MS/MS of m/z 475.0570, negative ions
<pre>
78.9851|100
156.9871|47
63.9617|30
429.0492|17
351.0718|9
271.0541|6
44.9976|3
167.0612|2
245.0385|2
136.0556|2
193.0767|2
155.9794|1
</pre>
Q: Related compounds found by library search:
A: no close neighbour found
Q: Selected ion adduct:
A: [M+HCOO]-
Q: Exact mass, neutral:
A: 430.0588
Q: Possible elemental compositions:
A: C18H20ClFN2O3S2 (0.0 ppm), C17H17F6O2PS (-0.7 ppm), C14H10F4N8O2S (+1.0 ppm), C10H18F4N4O6S2 (-3.7 ppm), C14H14N4O12 (-4.7 ppm); 172 CHNOPSFCl formulas within 5 ppm
Q: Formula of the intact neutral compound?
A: C18H20ClFN2O3S2
Q: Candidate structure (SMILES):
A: O=S(C)(=O)N(CC(=O)NCCSCc1cccc(Cl)c1)c1ccc(F)cc1
Q: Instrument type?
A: Orbitrap ID-X
Q: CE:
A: merged NCE 15/20/60
